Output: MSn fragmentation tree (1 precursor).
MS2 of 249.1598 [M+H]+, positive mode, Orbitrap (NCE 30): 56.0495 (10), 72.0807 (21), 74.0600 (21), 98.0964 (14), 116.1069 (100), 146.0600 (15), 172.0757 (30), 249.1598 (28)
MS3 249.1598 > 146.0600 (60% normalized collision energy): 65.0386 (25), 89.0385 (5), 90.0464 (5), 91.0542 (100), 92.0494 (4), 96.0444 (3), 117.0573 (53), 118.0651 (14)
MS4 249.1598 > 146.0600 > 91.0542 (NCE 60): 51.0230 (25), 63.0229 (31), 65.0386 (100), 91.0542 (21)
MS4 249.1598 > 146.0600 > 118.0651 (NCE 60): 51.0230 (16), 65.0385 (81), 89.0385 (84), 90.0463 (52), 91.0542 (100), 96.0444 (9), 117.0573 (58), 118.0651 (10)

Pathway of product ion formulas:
C14H21N2O2+ -(C5H13NO)-> C9H8NO+ -(C2HNO)-> C7H7+
C14H21N2O2+ -(C5H13NO)-> C9H8NO+ -(CO)-> C8H8N+
FORMULA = C14H20N2O2
NAME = pindolol
SMILES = CC(C)NCC(O)COc1cccc2[nH]ccc12
